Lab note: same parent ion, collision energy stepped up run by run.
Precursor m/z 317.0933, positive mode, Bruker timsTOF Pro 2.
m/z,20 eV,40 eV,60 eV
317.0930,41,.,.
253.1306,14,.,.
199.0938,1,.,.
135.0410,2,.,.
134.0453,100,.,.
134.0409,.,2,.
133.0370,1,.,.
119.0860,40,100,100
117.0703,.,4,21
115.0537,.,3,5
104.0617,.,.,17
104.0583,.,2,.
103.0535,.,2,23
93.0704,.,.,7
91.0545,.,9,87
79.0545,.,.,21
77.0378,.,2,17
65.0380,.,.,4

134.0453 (C5H7N2NaO+) is most intense at low collision energy but is overtaken by 119.0860 (C9H11+) at high collision energy.
adduct	[M+Na]+
formula	C14H18N2O3S
smiles	Cc1ccc(C)c(CS(=O)(=O)C(C)c2nnc(C)o2)c1
